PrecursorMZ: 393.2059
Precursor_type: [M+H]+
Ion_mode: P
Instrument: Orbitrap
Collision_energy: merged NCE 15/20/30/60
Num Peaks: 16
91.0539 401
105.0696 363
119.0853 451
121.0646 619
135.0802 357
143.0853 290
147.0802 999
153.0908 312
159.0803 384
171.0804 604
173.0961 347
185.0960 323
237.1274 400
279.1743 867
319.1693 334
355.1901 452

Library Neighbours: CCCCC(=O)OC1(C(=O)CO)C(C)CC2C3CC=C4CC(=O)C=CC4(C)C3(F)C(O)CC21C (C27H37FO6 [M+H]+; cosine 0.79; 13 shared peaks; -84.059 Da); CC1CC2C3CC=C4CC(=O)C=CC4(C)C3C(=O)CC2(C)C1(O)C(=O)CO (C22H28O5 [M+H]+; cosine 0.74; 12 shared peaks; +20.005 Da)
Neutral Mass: 392.1999
Candidate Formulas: C23H30F2OS (+0.2 ppm), C22H29FO5 (-3.3 ppm), C13H31F2N4O5P (-3.5 ppm), C16H27F3N6S (+4.1 ppm); 39 CHNOPSFCl formulas within 5 ppm
Formula: C22H29FO5
Fragments: 355.1901 C22H27O4+; 279.1743 C20H23O+; 237.1274 C17H17O+; 171.0804 C12H11O+; 147.0802 C10H11O+; 121.0646 C8H9O+; 119.0853 C9H11+; 91.0539 C7H7+
Smiles: O=C(CO)C1(O)C(C)CC2C3CCC4=CC(=O)C=CC4(C)C3(F)C(O)CC21C
